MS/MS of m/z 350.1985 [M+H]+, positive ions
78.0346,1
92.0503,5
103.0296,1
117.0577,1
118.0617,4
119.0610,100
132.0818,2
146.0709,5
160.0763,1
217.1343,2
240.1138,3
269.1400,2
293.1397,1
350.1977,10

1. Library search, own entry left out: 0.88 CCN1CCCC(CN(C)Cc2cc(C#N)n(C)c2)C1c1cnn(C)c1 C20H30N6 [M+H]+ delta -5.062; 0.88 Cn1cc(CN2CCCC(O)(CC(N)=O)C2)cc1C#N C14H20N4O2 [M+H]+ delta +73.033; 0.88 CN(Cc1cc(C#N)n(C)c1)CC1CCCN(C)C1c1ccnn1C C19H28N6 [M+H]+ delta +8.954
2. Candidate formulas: C17H24FN5O2 (-0.5 ppm), C20H23N5O (+2.8 ppm), C16H31NO5S (-3.1 ppm), C16H28FNO6 (+3.3 ppm), C18H33Cl2NO (-7.7 ppm); 27 CHNOPSFCl formulas within 10 ppm
3. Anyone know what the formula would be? C20H23N5O
4. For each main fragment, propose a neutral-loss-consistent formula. 146.0709 C8H8N3+; 119.0610 C7H7N2+; 92.0503 C6H6N+
5. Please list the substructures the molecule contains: lactam, secondary amine, nitrile, pyridine
6. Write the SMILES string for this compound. Cn1cc(CNCC2CC(=O)N(C3CC3)C2c2cccnc2)cc1C#N
7. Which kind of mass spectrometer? Bruker timsTOF Pro 2
8. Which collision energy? stepped 20/40/60 eV
